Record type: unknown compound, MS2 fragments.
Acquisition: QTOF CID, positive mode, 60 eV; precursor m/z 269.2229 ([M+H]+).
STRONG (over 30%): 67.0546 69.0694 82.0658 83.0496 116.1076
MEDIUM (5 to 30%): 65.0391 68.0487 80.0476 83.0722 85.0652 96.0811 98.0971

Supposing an [M+H]+ ion, M works out to 269.2229 - 1.0073 = 268.2156 Da.
Tolerance 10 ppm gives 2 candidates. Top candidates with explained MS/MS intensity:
C15H28N2O2 +2.0 ppm, 100%
C8H25FN8O +7.8 ppm, 11%
Consensus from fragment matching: C15H28N2O2 (+2.0 ppm error, RDBE 3).
Explaining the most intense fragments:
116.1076 C6H14NO+, loss of C9H15NO
98.0971 C6H12N+, loss of C9H17NO2
83.0722 C5H9N+, loss of C10H20NO2
83.0496 C5H7O+, loss of C10H22N2O
82.0658 C5H8N+, loss of C10H21NO2
69.0694 C5H9+, loss of C10H20N2O2
68.0487 C4H6N+, loss of C11H23NO2
67.0546 C5H7+, loss of C10H22N2O2
65.0391 C5H5+, loss of C10H24N2O2
Rough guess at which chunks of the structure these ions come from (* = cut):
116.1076 *N(C)CC1CCOC1
98.0971 *NCC1(*)CCCC1
83.0496 *CC1CCOC1
69.0694 *C1(*)CCCC1
Correct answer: CCC1(CNC(=O)N(C)CC2CCOC2)CCCC1 with formula C15H28N2O2
